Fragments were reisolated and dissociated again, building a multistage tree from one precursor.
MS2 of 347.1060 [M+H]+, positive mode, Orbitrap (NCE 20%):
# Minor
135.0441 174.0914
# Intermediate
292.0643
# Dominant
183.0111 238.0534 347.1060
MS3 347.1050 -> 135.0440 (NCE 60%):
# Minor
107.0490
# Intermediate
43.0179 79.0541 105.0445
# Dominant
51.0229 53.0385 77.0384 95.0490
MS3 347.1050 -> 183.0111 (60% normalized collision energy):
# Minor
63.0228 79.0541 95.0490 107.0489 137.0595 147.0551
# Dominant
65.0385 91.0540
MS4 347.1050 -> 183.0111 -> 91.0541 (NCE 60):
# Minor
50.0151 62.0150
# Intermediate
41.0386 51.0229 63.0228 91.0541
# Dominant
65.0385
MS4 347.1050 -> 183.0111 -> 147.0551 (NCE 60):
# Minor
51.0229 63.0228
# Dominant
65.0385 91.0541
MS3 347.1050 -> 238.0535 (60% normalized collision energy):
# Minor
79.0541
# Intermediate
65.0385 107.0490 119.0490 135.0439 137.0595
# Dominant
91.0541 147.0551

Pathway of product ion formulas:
C17H19N2O4S+ -(C9H12N2O)-> C8H7O3S+ -(CO3S)-> C7H7+
C17H19N2O4S+ -(C6H7NO)-> C11H12NO3S+
Give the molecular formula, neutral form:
C17H18N2O4S
2D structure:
Cc1cc(OC2CN(S(=O)(=O)c3ccc4c(c3)CCO4)C2)ccn1
